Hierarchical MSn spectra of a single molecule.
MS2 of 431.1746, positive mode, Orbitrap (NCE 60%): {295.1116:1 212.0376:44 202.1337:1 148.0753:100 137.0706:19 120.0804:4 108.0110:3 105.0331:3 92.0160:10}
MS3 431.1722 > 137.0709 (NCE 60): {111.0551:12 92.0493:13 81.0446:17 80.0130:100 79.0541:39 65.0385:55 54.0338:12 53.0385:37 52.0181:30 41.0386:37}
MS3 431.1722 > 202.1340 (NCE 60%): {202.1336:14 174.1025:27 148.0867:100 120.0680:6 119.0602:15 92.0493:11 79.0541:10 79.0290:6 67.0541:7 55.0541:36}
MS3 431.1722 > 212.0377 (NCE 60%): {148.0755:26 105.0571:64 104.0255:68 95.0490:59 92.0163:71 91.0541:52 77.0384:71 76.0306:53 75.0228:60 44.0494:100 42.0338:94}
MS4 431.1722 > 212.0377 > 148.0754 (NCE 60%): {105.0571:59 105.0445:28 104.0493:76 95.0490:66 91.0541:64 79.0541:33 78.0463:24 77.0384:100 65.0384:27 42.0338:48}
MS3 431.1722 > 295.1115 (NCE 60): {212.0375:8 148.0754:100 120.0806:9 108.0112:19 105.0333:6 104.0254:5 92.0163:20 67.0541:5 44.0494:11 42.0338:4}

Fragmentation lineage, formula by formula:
C21H27N4O4S+ -(C14H18N2O3S)-> C7H9N2O+
C21H27N4O4S+ -(C9H11NO4S)-> C12H16N3+
C21H27N4O4S+ -(C12H17N3O)-> C9H10NO3S+ -(O2S)-> C9H10NO+
C21H27N4O4S+ -(C7H8N2O)-> C14H19N2O3S+
1. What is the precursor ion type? [M+H]+
2. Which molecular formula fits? C21H26N4O4S
3. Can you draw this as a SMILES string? CN(C)S(=O)(=O)c1ccc(C(=O)N2CCC(n3nc(C4CC4)ccc3=O)CC2)cc1
